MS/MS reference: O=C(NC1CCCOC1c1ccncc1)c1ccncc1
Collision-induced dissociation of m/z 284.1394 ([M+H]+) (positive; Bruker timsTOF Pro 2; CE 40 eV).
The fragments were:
{106.066; 6 C7H8N+ | 134.061; 100 C8H8NO+ | 162.092; 44 C10H12NO+}
